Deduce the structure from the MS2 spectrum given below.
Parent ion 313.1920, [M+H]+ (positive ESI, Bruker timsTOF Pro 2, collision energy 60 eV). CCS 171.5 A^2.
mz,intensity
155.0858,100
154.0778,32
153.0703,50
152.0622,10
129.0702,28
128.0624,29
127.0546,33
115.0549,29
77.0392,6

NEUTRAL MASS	312.1838
FRAGMENTS	155.0858 C12H11+, 154.0778 C12H10+, 153.0703 C12H9+, 152.0622 C12H8+, 129.0702 C10H9+, 128.0624 C10H8+, 127.0546 C10H7+, 77.0392 C6H5+
FORMULA	C19H24N2O2
GROUPS	amide; alcohol; tertiary amine; benzene ring; piperidine
SMILES	C1N(Cc2c(C)ccc3ccccc23)CCCC1(O)CC(N)=O
